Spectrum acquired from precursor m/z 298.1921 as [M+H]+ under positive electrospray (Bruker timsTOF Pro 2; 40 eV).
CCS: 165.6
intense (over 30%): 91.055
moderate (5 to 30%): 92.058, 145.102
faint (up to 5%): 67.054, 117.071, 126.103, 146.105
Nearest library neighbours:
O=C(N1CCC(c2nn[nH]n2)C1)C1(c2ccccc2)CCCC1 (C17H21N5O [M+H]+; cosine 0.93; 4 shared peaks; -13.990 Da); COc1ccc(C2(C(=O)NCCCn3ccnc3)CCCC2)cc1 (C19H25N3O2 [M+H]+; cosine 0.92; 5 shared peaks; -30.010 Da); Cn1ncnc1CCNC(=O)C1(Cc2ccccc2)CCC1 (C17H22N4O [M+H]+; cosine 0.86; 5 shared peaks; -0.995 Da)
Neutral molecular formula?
C18H23N3O
Fragment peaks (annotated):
145.102 C11H13+; 91.055 C7H7+
What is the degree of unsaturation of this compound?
9
Can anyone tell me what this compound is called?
1-benzyl-N-(3-ethyl-4-methyl-1H-pyrazol-5-yl)cyclobutane-1-carboxamide
Proposed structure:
CCc1n[nH]c(NC(=O)C2(Cc3ccccc3)CCC2)c1C
